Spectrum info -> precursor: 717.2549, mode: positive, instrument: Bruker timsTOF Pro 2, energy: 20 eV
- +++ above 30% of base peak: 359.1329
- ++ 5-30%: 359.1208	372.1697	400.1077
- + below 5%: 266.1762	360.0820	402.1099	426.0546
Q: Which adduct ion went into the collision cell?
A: [2M+H]+
Q: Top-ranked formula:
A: C18H16F2N4O2
